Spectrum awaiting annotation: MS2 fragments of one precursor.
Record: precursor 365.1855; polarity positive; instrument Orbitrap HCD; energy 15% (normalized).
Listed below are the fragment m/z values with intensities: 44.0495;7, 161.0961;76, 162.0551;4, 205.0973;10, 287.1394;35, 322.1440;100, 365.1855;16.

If [M+H]+ is correct, the neutral compound is 365.1855 - 1.0073 = 364.1782 Da.
Note: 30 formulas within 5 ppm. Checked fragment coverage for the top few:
C12H22F2N8O3 -0.2 ppm, 94%
C22H24N2O3 -1.3 ppm, 100%
C13H26FN6O3P -1.6 ppm, 94%
C15H24N8OS -3.2 ppm, 94%
C9H23F3N8O4 -3.3 ppm, 98%
Assigned: C22H24N2O3; ppm error -1.3; rings + double bonds 12.
Explained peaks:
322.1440 C20H20NO3+, loss of C2H5N
287.1394 C16H19N2O3+, loss of C6H6
205.0973 C11H13N2O2+, loss of C11H12O
161.0961 C11H13O+, loss of C11H12N2O2
44.0495 C2H6N+, loss of C20H19NO3
Product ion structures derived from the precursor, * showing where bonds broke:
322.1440 *C(=O)c1ccccc1C(*)C(=O)NCC1(c2ccccc2OC)CC1
287.1394 *C(=O)N(C)CC(*)C(=O)NCC1(c2ccccc2OC)CC1
205.0973 *NC(=O)C1CN(C)C(=O)c2ccccc21
161.0961 *CC1(c2ccccc2OC)CC1
Annotation: COc1ccccc1C1(CNC(=O)C2CN(C)C(=O)c3ccccc32)CC1, C22H24N2O3
